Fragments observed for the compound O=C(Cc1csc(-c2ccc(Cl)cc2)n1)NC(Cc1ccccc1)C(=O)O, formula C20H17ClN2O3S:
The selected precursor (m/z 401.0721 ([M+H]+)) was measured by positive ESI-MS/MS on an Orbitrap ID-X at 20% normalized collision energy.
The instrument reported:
120.0808:50 166.0865:19 207.9987:31 235.9934:40 254.0038:44 355.0668:100 401.0728:70
